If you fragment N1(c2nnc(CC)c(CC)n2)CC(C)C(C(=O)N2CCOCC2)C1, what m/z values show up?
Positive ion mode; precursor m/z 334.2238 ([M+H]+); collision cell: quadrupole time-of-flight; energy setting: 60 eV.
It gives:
| m/z | rel. int. | ion |
|---|---|---|
| 67.0543 | 14 | C5H7+ |
| 79.0543 | 19 | C6H7+ |
| 80.0496 | 17 | C5H6N+ |
| 82.0654 | 29 | C5H8N+ |
| 83.0493 | 15 | C5H7O+ |
| 92.0496 | 100 | C6H6N+ |
| 94.0525 | 17 | C5H6N2+ |
| 94.0653 | 21 | C6H8N+ |
| 107.0610 | 14 | C6H7N2+ |
| 109.0762 | 70 | C6H9N2+ |
| 119.0604 | 35 | C7H7N2+ |
| 122.0714 | 14 | C6H8N3+ |
| 137.0709 | 28 | C7H9N2O+ |
| 165.1139 | 53 | C8H13N4+ |
| 179.0937 | 14 |  |
| 189.1139 | 15 | C10H13N4+ |
| 205.1451 | 15 | C11H17N4+ |
| 219.1611 | 31 | C12H19N4+ |
| 229.1450 | 64 | C13H17N4+ |
| 247.1553 | 30 | C13H19N4O+ |
CCS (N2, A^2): 185.2
